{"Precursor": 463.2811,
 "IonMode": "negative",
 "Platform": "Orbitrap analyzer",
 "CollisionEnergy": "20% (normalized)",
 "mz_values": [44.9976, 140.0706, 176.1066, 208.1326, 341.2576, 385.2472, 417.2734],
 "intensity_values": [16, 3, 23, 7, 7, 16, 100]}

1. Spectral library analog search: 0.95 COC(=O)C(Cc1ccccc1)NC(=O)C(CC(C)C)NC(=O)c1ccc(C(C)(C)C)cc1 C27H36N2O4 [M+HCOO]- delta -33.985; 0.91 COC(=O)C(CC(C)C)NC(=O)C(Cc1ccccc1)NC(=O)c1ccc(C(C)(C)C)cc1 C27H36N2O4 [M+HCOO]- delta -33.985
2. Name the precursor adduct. [M+HCOO]-
3. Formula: C24H38N2O4
4. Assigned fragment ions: 44.9976 CHO2-
5. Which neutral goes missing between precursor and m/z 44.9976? C24H38N2O4
6. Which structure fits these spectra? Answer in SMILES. COC(=O)C(CC(C)C)NC(=O)C(CC(C)C)NC(=O)c1ccc(C(C)(C)C)cc1
